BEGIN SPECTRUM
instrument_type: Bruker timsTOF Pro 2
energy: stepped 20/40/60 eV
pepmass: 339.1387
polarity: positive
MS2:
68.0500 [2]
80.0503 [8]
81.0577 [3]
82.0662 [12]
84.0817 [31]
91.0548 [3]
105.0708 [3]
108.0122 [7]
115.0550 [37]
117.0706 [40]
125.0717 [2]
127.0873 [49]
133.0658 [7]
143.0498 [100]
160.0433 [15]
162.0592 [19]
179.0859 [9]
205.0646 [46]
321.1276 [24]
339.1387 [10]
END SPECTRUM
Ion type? [M+H]+
Formula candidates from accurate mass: C24H18O2 (+2.2 ppm), C16H22N2O4S (+4.1 ppm), C11H22F4N2O3S (+8.0 ppm), C17H23O5P (+9.2 ppm); 66 CHNOPSFCl formulas within 10 ppm
Which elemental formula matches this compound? C16H22N2O4S
For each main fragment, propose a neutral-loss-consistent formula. 143.0498 C10H7O+; 127.0873 C6H11N2O+; 117.0706 C9H9+; 115.0550 C9H7+; 84.0817 C5H10N+
Give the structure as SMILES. CS(=O)(=O)N1CCC(CNC(=O)C2(O)Cc3ccccc3C2)C1
